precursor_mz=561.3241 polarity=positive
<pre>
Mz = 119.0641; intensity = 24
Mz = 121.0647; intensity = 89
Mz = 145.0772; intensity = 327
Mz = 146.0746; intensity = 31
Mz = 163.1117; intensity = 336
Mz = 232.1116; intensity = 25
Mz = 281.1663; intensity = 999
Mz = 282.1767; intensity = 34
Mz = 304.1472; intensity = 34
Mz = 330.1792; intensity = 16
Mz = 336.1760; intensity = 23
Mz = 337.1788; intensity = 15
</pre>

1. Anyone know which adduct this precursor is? [2M+H]+
2. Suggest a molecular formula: C15H21FN2O2
3. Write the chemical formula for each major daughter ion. 281.1663 C15H22FN2O2+, 163.1117 C11H15O+, 145.0772 C6H10FN2O+, 121.0647 C8H9O+
4. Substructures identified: urea, benzene ring
5. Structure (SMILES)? CC(C)Oc1ccc(C(C)NC(=O)N2CC(F)C2)cc1
6. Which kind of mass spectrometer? Bruker timsTOF Pro 2
7. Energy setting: 20 eV
8. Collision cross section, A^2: 239.8
